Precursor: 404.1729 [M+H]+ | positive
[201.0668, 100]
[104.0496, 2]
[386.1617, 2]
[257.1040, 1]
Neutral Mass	403.1644
Formula	C22H21N5O3
Fragments	201.0668 C11H9N2O2+
Smiles	COc1cn(-c2ccccc2)nc1C(=O)Nc1cccc(OCCn2ccnc2)c1
Instrument	Bruker timsTOF Pro 2
Collision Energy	40 eV
Ccs	200.6
